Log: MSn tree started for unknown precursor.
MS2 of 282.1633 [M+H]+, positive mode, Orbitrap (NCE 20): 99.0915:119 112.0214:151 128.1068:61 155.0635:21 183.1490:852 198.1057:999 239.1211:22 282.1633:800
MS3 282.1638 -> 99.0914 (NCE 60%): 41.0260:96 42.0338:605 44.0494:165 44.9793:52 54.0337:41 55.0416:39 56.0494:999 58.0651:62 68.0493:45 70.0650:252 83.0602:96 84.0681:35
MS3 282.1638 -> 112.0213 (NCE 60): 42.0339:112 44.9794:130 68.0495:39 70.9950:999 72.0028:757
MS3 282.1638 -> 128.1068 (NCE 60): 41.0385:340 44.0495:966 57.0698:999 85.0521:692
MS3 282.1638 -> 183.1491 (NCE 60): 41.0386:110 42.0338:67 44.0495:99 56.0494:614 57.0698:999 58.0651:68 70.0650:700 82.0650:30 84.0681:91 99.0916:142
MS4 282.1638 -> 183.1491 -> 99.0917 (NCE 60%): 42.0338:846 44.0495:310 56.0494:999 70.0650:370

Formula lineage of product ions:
C14H24N3OS+ -(C9H13NOS)-> C5H11N2+
C14H24N3OS+ -(C9H18N2O)-> C5H6NS+
C14H24N3OS+ -(C7H10N2S)-> C7H14NO+
C14H24N3OS+ -(C4H5NS)-> C10H19N2O+ -(C5H8O)-> C5H11N2+
formula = C14H23N3OS
smiles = CCCCC(=O)N1CCN(Cc2nc(C)cs2)CC1
